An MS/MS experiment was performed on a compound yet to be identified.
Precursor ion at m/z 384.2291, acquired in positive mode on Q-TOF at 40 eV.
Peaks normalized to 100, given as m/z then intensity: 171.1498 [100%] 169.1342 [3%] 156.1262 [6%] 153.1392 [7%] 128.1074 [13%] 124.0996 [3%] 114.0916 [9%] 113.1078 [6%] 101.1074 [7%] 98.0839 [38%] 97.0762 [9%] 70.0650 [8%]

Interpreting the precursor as [M+H]+ gives M = 384.2291 - 1.0073, i.e. 383.2218 Da.
Of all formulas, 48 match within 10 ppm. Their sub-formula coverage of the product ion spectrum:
C19H30FN3O4 -0.6 ppm, 100%
C22H29N3O3 +2.4 ppm, 100%
C11H29N9O6 -5.9 ppm, 100%
Both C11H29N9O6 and C22H29N3O3 rationalize the MS/MS pattern to the same extent, and the correct formula is C22H29N3O3 (+2.4 ppm, RDBE 10).
Assigned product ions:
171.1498 C9H19N2O+, loss of C13H11NO2
153.1392 C9H17N2+, loss of C13H13NO3
128.1074 C7H14NO+, loss of C15H16N2O2
114.0916 C6H12NO+, loss of C16H18N2O2
113.1078 C6H13N2+, loss of C16H17NO3
101.1074 C5H13N2+, loss of C17H17NO3
98.0839 C5H10N2+, loss of C17H20NO3
97.0762 C5H9N2+, loss of C17H21NO3
70.0650 C4H8N+, loss of C18H22N2O3
Cleavage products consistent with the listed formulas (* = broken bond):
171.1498 *CN1CCN(CC(O)CC)CC1
153.1392 *CN1CCN(CC(*)CC)CC1
113.1078 *CN1CCN(C*)CC1
All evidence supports C22H29N3O3 with the connectivity CCC(O)CN1CCN(CC(=O)Nc2ccccc2Oc2ccccc2)CC1.
